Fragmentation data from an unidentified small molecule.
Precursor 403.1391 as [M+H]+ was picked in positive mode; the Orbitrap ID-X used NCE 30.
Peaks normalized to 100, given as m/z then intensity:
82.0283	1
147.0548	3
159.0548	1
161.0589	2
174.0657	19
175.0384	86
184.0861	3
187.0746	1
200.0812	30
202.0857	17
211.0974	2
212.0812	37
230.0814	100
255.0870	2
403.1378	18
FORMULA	C22H18N4O4
SMILES	c1(C(=O)N2CC(n3nc(-c4ccncc4)ccc3=O)C2)cc2cccc(OC)c2o1
